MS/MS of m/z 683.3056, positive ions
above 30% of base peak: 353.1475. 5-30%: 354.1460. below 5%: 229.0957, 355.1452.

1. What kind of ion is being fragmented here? [2M+Na]+
2. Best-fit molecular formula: C18H22N2O4
3. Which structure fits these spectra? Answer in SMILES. COc1cccc(OCCC(=O)N2CCCC2c2cc(C)no2)c1
4. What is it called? 3-(3-methoxyphenoxy)-1-[2-(3-methyl-1,2-oxazol-5-yl)pyrrolidin-1-yl]propan-1-one
5. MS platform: Bruker timsTOF Pro 2
6. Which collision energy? 60 eV
7. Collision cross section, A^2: 245.1
